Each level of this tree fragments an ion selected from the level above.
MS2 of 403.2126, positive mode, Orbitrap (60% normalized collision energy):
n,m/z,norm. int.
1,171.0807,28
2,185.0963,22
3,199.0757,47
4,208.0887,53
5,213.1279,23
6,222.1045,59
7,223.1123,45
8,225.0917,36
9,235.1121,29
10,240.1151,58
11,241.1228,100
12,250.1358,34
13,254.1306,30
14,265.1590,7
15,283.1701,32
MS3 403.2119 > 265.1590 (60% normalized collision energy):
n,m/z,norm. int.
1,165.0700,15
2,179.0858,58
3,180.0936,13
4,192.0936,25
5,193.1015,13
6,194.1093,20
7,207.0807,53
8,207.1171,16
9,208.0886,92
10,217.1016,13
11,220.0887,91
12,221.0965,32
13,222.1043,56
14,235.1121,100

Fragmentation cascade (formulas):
C23H31O6+ -(C4H10O5)-> C19H21O+
State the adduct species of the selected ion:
[M+H-H2O]+
Which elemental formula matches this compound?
C23H32O7
Elucidated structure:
COC(=O)C1(C)CCC(O)C2(C)c3c(O)cc(C(C)C)cc3C(O)C(OC(C)=O)C12
